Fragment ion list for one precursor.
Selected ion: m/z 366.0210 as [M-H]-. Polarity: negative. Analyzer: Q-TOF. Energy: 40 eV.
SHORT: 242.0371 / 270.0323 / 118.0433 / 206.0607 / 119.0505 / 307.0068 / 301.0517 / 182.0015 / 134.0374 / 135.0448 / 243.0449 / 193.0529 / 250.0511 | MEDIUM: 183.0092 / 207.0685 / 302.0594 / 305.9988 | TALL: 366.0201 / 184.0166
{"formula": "C16H14ClNO5S", "smiles": "COC(=O)c1cc(NS(=O)(=O)c2ccc3c(c2)CCO3)ccc1Cl"}
